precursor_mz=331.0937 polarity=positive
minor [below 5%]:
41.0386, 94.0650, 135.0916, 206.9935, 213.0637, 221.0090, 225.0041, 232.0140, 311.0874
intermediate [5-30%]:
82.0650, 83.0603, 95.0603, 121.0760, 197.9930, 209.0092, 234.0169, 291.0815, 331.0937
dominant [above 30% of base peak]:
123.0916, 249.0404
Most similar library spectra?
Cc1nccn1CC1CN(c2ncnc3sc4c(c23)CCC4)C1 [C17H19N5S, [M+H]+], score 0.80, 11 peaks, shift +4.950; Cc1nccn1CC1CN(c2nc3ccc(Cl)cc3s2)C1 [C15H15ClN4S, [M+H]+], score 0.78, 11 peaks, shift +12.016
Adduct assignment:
[M+H]+
Candidate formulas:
C9H20ClN4O5P (+1.3 ppm), C14H14ClF3N4 (+1.6 ppm), C16H14F4O3 (-4.5 ppm); 41 CHNOPSFCl formulas within 5 ppm
Which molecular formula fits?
C14H14ClF3N4
Q: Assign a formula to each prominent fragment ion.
249.0404 C10H9ClF3N2+; 209.0092 C7H5ClF3N2+; 123.0916 C7H11N2+; 121.0760 C7H9N2+; 95.0603 C5H7N2+
Single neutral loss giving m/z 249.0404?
C4H6N2
Can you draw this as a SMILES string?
Cc1nccn1CC1CN(c2ncc(C(F)(F)F)cc2Cl)C1
Identify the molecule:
3-chloro-2-{3-[(2-methyl-1H-imidazol-1-yl)methyl]azetidin-1-yl}-5-(trifluoromethyl)pyridine
Instrument:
Orbitrap ID-X
Energy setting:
45% (normalized)
